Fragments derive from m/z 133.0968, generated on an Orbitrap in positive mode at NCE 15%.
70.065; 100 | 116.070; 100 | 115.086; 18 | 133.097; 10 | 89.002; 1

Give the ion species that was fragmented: [M+H]+
Neutral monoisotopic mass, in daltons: 132.0899
Possible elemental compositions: C5H12N2O2 (-2.7 ppm)
Suggest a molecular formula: C5H12N2O2
Neutral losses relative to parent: H3N (ammonia) to 116.070; H2O (water) to 115.086
Compound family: Carboxylic acids and derivatives / Amino acids, peptides, and analogues
Compound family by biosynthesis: Amino acids and Peptides > Small peptides > Aminoacids
Library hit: L-ornithine
Inferred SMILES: NCCCC(N)C(=O)O
Which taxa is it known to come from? Caenorhabditis elegans, Homo sapiens and 7 more
